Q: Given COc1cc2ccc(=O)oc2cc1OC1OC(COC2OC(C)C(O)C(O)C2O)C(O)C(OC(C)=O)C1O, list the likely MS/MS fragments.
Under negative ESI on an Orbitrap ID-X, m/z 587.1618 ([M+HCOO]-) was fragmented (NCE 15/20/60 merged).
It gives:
Peak: 191.0346 / 100 (C10H7O4-)
Peak: 176.0113 / 61 (C9H4O4-)
Peak: 148.0166 / 4 (C8H4O3-)
